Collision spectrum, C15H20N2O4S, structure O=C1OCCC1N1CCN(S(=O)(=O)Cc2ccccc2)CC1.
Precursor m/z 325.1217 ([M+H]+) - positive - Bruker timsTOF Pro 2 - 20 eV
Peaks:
	261.160|100
	91.054|90
	169.098|57
	84.068|23
	233.165|11
	325.122|11
	141.103|3
	83.060|2
CCS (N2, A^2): 173.1
